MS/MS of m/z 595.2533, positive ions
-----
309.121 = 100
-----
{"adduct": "[2M+Na]+", "formula": "C16H18N2O3", "instrument": "Bruker timsTOF Pro 2", "collision_energy": "40 eV", "ccs": "236.8"}
